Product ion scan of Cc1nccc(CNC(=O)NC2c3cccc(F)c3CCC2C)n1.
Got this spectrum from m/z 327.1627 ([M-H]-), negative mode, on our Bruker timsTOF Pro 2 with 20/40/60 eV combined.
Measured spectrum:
Intense [30-100%]: 109.046 [C7H6F-], 122.072 [C6H8N3-], 148.052 [C7H6N3O-], 327.163 [C18H20FN4O-]
Moderate [5-30%]: 93.046 [C5H5N2-]
Faint [0-5%]: 121.064, 165.082 [C9H10FN2-], 204.083 [C12H11FNO-]
